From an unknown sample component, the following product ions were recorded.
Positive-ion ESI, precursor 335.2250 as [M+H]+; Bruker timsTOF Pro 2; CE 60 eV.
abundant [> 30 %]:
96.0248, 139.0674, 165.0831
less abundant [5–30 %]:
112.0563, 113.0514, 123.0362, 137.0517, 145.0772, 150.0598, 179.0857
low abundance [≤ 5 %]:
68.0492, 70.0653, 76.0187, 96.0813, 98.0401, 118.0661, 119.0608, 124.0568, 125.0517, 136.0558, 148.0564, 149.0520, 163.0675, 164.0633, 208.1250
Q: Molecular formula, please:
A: C18H27FN4O
Q: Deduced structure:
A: CC(C(=O)N1CCCCCC1)N1CCN(c2ncccc2F)CC1
